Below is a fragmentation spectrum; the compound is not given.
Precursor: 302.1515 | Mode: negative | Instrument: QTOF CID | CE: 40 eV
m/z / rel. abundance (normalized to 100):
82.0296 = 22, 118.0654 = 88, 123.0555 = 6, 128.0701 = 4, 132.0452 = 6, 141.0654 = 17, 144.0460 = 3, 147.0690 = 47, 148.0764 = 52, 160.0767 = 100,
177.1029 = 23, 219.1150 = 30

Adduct [M-H]- -> M = 302.1515 + 1.0073 = 303.1588 Da
My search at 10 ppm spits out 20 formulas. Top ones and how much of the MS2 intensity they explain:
C9H21N9OS -0.7 ppm, 99%
C16H21N3O3 +1.6 ppm, 100%
C10H22N7O2P +5.0 ppm, 99%
C9H18FN9O2 +6.7 ppm, 100%
Coverage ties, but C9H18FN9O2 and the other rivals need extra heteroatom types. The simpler C16H21N3O3 is right (+1.6 ppm; RDBE 8).
Fragment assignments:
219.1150 C12H15N2O2-, loss of C4H5NO
160.0767 C10H10NO-, loss of C6H10N2O2
148.0764 C9H10NO-, loss of C7H10N2O2
147.0690 C9H9NO-, loss of C7H11N2O2
118.0654 C8H8N-, loss of C8H12N2O3
Assign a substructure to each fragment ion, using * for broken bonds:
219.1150 *CC(=O)NCCc1ccc(NC(C)=O)cc1
160.0767 *CCc1ccc(NC(C)=O)cc1
148.0764 *Cc1ccc(NC(C)=O)cc1
147.0690 *Cc1ccc(NC(C)=O)cc1
Annotation: CC(=O)Nc1ccc(CCNC(=O)CC2CCC(=O)N2)cc1, C16H21N3O3
